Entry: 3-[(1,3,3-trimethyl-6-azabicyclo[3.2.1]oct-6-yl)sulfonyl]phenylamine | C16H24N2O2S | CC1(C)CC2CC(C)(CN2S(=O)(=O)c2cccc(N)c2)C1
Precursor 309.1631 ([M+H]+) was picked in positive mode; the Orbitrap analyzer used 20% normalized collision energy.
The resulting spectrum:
high [above 30% of base peak]:
137.1324 [C10H17+], 185.0380 [C7H9N2O2S+], 309.1633 [C16H25N2O2S+]
mid [5-30%]:
81.0698 [C6H9+], 95.0855 [C7H11+], 156.0113 [C6H6NO2S+]
low [below 5%]:
92.0498 [C6H6N+], 106.0651
